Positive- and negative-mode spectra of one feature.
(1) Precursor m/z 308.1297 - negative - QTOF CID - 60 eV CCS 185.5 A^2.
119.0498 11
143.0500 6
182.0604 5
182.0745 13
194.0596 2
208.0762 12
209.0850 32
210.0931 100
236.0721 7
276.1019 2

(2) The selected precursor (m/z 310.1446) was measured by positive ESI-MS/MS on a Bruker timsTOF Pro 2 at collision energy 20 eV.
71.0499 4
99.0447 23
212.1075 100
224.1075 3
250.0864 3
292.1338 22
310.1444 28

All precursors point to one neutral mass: 309.1370 from 308.1297 as [M-H]-; 309.1373 from 310.1446 as [M+H]+.
- Formula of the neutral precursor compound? C19H19NO3
- Fragmentation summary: from the [M-H]- precursor, 210.0931 C14H12NO-, 209.0850 C14H11NO-, 208.0762 C14H10NO-, 182.0745 C13H10O-, 119.0498 C8H7O-
- Elucidated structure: O=C(Nc1cccc(-c2ccc3c(c2)CCO3)c1)C1CCOC1
- Proposed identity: N-[3-(2,3-dihydro-1-benzofuran-5-yl)phenyl]oxolane-3-carboxamide
